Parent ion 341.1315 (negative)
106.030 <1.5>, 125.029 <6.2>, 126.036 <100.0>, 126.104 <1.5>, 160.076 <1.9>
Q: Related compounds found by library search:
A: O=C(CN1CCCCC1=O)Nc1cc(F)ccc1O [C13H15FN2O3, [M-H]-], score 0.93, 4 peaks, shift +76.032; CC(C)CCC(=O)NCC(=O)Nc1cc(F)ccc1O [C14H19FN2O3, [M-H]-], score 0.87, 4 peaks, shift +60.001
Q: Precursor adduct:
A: [M-H]-
Q: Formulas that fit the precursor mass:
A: C20H23O3P (+0.9 ppm), C19H19FN2O3 (+2.4 ppm), C12H27N2O5PS (+2.8 ppm), C10H23ClN6O5 (-9.0 ppm); 65 CHNOPSFCl formulas within 10 ppm
Q: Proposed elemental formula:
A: C19H19FN2O3
Q: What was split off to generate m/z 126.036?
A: C13H13NO2
Q: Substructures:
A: amide; phenol; benzene ring; aryl fluoride
Q: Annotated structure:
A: CC(=O)N1CC(CCC(=O)Nc2cc(F)ccc2O)c2ccccc21
Q: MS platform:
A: Bruker timsTOF Pro 2
Q: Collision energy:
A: 40 eV
Q: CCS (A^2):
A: 178.1
